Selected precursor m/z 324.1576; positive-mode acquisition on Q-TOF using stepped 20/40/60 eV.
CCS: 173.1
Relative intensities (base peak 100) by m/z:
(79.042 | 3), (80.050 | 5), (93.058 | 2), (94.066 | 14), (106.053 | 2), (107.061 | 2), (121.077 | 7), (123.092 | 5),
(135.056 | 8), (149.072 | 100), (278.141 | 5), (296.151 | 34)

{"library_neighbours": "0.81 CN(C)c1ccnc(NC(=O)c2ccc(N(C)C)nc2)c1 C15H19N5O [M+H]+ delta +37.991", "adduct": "[M+H]+", "neutral_mass": "323.1495", "formula": "C16H17N7O", "precursor_ion": "C16H18N7O+", "groups": "amide; benzene ring; pyridine", "smiles": "n1nnc(C)n1-c1cccc(NC(=O)c2ccc(N(C)C)nc2)c1"}
